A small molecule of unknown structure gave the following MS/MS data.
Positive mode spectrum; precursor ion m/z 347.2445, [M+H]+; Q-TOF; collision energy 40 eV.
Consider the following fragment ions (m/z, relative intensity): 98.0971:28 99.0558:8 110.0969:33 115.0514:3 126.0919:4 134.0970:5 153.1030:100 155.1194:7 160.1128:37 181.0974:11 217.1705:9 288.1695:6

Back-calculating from [M+H]+, 347.2445 - 1.0073 yields a neutral mass of 346.2372 Da.
The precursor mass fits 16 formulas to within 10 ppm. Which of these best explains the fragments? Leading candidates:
C12H30N10S -1.0 ppm, 75%
C19H30N4O2 +1.0 ppm, 100%
C14H31ClN8 +3.5 ppm, 75%
C12H27FN10O +5.5 ppm, 81%
C15H26N10 +8.8 ppm, 91%
With C19H30N4O2, the peak at m/z 181.0974 becomes C9H13N2O2+; with C15H26N10 it stays unassigned.
Going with C19H30N4O2 here - most fragments fit it, +1.0 ppm off, RDBE 7.
Explained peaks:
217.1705 C14H21N2+, loss of C5H10N2O2
181.0974 C9H13N2O2+, loss of C10H18N2
160.1128 C11H14N+, loss of C8H17N3O2
153.1030 C8H13N2O+, loss of C11H18N2O
110.0969 C7H12N+, loss of C12H19N3O2
99.0558 C4H7N2O+, loss of C15H24N2O
98.0971 C6H12N+, loss of C13H19N3O2
Parts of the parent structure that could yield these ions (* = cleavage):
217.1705 *C(C)N1CCC(Nc2ccccc2C)CC1
181.0974 *C(=O)NC(=O)C(C)N1CCC(*)CC1
110.0969 *C1CCN(C(*)C)CC1
99.0558 *NC(=O)NC(C)C
Compound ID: 1-(2-{4-[(2-methylphenyl)amino]piperidin-1-yl}propanoyl)-3-(propan-2-yl)urea; molecular formula C19H30N4O2; SMILES C(C)(C)NC(=O)NC(=O)C(C)N1CCC(Nc2ccccc2C)CC1
